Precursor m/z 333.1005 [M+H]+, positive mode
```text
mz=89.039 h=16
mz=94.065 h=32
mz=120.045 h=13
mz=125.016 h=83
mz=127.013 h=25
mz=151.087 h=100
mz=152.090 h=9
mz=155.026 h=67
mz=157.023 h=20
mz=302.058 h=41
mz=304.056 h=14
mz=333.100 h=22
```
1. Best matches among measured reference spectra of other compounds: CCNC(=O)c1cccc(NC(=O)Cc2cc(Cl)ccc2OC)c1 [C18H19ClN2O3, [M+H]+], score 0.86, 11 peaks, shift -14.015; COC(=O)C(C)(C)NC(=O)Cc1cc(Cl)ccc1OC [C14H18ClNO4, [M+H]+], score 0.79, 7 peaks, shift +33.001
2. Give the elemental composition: C17H17ClN2O3
3. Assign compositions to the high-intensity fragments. 302.058 C16H13ClNO3+, 155.026 C8H8ClO+, 151.087 C8H11N2O+, 125.016 C7H6Cl+, 94.065 C6H8N+
4. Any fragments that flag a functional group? 125.016 = chlorobenzyl
5. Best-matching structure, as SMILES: CNC(=O)c1cccc(NC(=O)Cc2cc(Cl)ccc2OC)c1
6. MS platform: Bruker timsTOF Pro 2
7. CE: 20/40/60 eV combined
8. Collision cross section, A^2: 185.3
